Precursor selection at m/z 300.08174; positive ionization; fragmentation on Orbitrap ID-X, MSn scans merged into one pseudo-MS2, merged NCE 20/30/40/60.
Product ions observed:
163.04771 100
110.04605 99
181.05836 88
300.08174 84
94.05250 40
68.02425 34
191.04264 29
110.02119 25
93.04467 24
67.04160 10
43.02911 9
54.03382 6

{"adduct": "[M+H]+", "formula": "C10H8F3N7O", "smiles": "FC(F)(F)Cn1ccc(Cc2nc(-c3ncn[nH]3)no2)n1"}
